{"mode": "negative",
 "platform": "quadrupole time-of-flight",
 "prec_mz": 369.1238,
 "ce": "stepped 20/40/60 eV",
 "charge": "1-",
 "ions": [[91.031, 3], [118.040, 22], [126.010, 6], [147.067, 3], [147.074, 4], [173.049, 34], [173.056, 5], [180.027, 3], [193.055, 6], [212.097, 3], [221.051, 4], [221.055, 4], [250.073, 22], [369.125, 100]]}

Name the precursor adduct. [M-H]-. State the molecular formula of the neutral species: C18H19ClN6O. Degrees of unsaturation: 12. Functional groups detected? aniline nitrogen; urea; benzene ring; pyridine; pyrrolidine; aryl chloride. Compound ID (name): 3-[1-(3-chlorophenyl)pyrrolidin-3-yl]-1-({[1,2,4]triazolo[4,3-a]pyridin-3-yl}methyl)urea. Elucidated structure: O=C(NCc1nnc2ccccn12)NC1CCN(c2cccc(Cl)c2)C1.
